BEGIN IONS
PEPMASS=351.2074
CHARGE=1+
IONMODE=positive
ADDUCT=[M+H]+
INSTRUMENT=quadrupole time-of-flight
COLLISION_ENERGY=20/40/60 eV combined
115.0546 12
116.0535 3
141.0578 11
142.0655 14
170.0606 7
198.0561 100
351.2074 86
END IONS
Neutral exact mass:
350.1994
Which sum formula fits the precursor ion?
C22H27N2O2+
Identify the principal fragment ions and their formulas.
198.0561 C12H8NO2+; 142.0655 C10H8N+; 141.0578 C10H7N+
What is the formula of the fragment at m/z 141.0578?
C10H7N+
Anyone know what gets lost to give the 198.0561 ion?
C10H19N
Based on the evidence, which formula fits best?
C22H26N2O2
Calc. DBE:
11
What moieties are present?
amide; benzene ring; pyridine
Enter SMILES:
O=C(c1ccc(Oc2cccnc2)cc1)N1CCCC(C2CCC2)CC1
